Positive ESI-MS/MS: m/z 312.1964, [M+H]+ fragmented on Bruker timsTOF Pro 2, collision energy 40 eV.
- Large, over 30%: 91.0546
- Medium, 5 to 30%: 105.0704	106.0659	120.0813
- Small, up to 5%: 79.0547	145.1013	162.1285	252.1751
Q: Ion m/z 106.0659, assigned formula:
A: C7H8N+
Q: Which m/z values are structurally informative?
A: 91.0546 = benzyl/tropylium
Q: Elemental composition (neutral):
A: C20H25NO2
Q: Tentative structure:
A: c1cccc(C(CNC(=O)C(OC)c2ccccc2)C(C)C)c1
Q: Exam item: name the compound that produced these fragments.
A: 2-methoxy-N-(3-methyl-2-phenylbutyl)-2-phenylacetamide
